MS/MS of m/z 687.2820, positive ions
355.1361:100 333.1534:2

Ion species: [2M+Na]+
Top-ranked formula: C14H19F3N4O2
Which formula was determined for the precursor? C28H38F6N8NaO4+
Which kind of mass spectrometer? Bruker timsTOF Pro 2
CE: 20 eV
Collision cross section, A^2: 244.0
